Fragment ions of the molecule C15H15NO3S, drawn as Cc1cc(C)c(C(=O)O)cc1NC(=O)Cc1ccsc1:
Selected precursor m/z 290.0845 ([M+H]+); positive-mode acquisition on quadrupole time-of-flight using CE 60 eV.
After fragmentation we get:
77.0397;0.18 C6H5+
91.0547;0.17 C7H7+
97.0112;1.00 C5H5S+
103.0549;0.07 C8H7+
106.0661;0.09 C7H8N+
107.0730;0.17 C7H9N+
117.0582;0.04 C8H7N+
118.0653;0.04 C8H8N+
120.0818;0.08 C8H10N+
136.0768;0.05 C8H10NO+
146.0607;0.05 C9H8NO+
164.0727;0.04
